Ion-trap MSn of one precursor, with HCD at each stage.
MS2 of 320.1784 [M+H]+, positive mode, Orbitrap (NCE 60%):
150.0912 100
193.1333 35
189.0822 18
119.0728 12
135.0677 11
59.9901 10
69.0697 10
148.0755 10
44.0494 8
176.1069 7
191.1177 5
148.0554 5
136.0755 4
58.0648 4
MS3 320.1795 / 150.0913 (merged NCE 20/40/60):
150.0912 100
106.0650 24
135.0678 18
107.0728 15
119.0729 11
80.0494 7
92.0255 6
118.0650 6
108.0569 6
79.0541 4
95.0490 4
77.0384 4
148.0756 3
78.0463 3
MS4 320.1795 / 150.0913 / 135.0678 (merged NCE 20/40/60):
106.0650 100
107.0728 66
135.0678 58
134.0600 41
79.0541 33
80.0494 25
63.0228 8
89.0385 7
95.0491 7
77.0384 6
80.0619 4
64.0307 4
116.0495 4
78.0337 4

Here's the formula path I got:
C17H26N3OS+, minus C8H14N2S gives C9H12NO+, minus CH3 gives C8H9NO+
Formula	C17H25N3OS
Smiles	COc1cccc(N2CCN(C(=S)NC3CCCC3)CC2)c1
